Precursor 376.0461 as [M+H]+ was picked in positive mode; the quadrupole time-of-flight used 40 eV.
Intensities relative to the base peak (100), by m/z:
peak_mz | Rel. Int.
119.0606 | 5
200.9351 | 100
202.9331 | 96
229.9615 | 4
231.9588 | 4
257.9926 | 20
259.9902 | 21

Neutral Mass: 375.0383
Fragments: 257.9926 C10H10BrFNO+, 229.9615 C8H6BrFNO+, 200.9351 C7H3BrFO+, 119.0606 C7H7N2+
Formula: C17H15BrFN3O
Rdbe: 11
Groups: amide, benzene ring, imidazole, aryl fluoride, aryl bromide
Smiles: O=C(NCCCn1cnc2ccccc21)c1cc(F)ccc1Br
